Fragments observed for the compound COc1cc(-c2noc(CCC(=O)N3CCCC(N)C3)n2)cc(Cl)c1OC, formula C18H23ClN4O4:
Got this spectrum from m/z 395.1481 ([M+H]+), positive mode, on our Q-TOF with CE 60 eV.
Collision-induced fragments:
- 84.0809 ... 100% <C5H10N+>
- 137.1075 ... 7% <C8H13N2+>
- 138.0915 ... 33% <C8H12NO+>
- 165.1021 ... 7%
- 166.0865 ... 17%
- 189.0661 ... 8% <C10H9N2O2+>
- 217.0610 ... 28% <C11H9N2O3+>
- 232.0847 ... 8%
